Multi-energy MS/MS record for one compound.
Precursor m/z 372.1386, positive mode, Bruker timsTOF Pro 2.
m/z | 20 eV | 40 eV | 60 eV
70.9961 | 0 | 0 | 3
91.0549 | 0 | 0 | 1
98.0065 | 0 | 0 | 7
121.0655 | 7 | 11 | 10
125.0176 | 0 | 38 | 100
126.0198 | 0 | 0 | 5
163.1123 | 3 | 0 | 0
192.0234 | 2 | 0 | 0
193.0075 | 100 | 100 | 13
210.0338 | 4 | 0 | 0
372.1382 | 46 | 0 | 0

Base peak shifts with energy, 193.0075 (C8H5N2O2S+) first, then 125.0176 (C5H5N2S+) at the top of the ramp.
So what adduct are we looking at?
[M+H]+
Major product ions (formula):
193.0075 C8H5N2O2S+; 125.0176 C5H5N2S+; 121.0655 C8H9O+
What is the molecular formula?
C19H21N3O3S
Structure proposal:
COc1ccc(CCC(C)NC(=O)c2cnc3scc(C)n3c2=O)cc1
